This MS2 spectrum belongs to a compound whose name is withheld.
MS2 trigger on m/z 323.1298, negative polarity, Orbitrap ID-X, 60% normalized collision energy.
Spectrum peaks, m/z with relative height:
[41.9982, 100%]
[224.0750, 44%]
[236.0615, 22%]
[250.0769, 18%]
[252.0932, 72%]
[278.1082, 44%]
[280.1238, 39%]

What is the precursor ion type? [M-H]-. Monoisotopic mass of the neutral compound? 324.1386. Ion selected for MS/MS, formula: C18H16FN4O-. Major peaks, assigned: 278.1082 C17H13FN3-; 252.0932 C15H11FN3-; 41.9982 CNO-. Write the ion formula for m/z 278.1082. C17H13FN3-. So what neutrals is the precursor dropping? CH3NO (formamide (or NH3 + CO)) to 278.1082. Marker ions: 41.9982 = cyanate. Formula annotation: C18H17FN4O. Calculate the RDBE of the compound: 12. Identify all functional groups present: amide, secondary amine, benzene ring, pyrrolidine, imidazole, aryl fluoride. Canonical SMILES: NC(=O)c1cccc2[nH]c(-c3ccc(C4CCCN4)cc3F)nc12.
